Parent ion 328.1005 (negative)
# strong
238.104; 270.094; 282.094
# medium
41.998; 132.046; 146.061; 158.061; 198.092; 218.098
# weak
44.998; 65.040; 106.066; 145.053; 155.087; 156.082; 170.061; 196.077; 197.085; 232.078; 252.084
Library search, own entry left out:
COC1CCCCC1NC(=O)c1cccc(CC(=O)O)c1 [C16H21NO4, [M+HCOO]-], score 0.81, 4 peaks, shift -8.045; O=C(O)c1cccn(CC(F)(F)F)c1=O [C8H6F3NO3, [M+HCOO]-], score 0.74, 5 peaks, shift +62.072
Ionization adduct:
[M+HCOO]-
Molecule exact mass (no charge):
283.1020
Possible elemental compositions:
C9H21N3O3S2 (-0.5 ppm), C14H15F2NO3 (+1.1 ppm), C7H15F2N7OS (-1.4 ppm), C10H14FN7S (+2.7 ppm), C11H22ClNO3S (+5.0 ppm); 14 CHNOPSFCl formulas within 5 ppm
Give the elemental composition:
C14H15F2NO3
What's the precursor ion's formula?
C15H16F2NO5-
Main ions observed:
282.094 C14H14F2NO3-; 270.094 C13H14F2NO3-; 238.104 C13H14F2NO-
Which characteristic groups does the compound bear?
carboxylic acid, amide, benzene ring
Translate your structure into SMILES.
CC(F)(F)C1(C(=O)Nc2cccc(CC(=O)O)c2)CC1
Which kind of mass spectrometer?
Orbitrap ID-X
Collision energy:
merged NCE 15/20/60
